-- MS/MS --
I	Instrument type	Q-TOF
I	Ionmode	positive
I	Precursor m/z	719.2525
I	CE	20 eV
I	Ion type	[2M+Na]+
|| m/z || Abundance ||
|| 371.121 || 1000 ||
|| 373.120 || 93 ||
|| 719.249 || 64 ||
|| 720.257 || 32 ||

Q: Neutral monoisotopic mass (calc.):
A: 348.1308
Q: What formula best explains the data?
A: C18H21FN2O2S
